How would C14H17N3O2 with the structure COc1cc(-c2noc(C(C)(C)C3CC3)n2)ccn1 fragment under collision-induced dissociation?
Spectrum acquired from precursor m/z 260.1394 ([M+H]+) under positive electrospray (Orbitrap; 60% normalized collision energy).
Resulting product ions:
<mz_values>55.0542 103.0290 108.0318 109.0522 113.0708 120.0318 121.0396 135.0553 136.0268 137.0346 151.0502 230.0928</mz_values>
<intensity_values>0.116 0.020 0.040 0.050 0.021 0.034 0.117 0.682 0.052 0.162 1.000 0.056</intensity_values>
<label>"C4H7+" "C6H3N2+" "C5H4N2O+" "C6H7NO+" "C5H9N2O+" "C6H4N2O+" "C6H5N2O+" "C7H7N2O+" "" "" "" "C12H12N3O2+"</label>
